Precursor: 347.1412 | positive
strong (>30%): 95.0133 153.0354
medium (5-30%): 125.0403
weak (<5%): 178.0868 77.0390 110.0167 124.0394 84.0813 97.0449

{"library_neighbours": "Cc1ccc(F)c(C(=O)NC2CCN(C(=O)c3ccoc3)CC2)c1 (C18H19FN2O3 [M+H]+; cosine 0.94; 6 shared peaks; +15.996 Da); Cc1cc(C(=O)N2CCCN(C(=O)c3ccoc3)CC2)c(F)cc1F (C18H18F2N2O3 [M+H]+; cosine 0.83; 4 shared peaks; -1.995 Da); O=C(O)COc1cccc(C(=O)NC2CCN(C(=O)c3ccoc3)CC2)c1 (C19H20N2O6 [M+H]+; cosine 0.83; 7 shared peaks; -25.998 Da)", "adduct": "[M+H]+", "formula": "C18H19FN2O4", "fragments": "178.0868 C10H12NO2+, 153.0354 C8H6FO2+, 125.0403 C7H6FO+, 110.0167 C6H3FO+, 95.0133 C5H3O2+, 77.0390 C6H5+", "diagnostic_ions": "77.0390 = phenyl", "smiles": "COc1cccc(C(=O)NC2CCN(C(=O)c3ccoc3)CC2)c1F", "name": "2-fluoro-N-[1-(furan-3-carbonyl)piperidin-4-yl]-3-methoxybenzamide", "instrument": "Bruker timsTOF Pro 2", "collision_energy": "40 eV", "ccs": "181.8"}
